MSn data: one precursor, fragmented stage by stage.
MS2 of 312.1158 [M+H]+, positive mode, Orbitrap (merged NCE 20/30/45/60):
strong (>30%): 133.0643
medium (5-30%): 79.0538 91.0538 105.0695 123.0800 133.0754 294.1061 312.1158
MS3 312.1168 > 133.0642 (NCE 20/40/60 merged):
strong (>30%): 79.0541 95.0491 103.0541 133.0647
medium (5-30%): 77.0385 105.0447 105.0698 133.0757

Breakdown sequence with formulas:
C17H18N3OS+ -(C8H9N3S)-> C9H9O+
Formula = C17H17N3OS
Smiles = CCc1ccc(C(=O)Nc2cc(-c3ccn[nH]3)sc2C)cc1
Name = 4-ETHYL-N-[2-METHYL-5-(1H-PYRAZOL-5-YL)THIOPHEN-3-YL]BENZAMIDE
